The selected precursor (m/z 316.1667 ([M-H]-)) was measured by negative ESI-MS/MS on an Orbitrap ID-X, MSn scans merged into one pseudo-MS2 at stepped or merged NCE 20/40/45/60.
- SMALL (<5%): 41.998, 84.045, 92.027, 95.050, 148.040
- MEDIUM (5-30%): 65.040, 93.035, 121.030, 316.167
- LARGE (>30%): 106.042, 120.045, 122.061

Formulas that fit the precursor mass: C17H23N3O3 (+0.1 ppm), C8H25FN7O3P (-0.2 ppm), C10H23N9OS (-2.1 ppm), C12H26F3N3OS (-2.8 ppm); 13 CHNOPSFCl formulas within 5 ppm
Best-fit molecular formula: C17H23N3O3
Assigned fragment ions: 148.040 C8H6NO2-; 122.061 C7H8NO-; 120.045 C7H6NO-; 106.042 C7H6O-; 93.035 C6H5O-; 65.040 C5H5-; 41.998 CNO-
Motif-indicating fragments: 41.998 = cyanate
Note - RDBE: 8
2D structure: O=C(NCc1cccc(O)c1)NC1CCN(C(=O)C2CC2)CC1
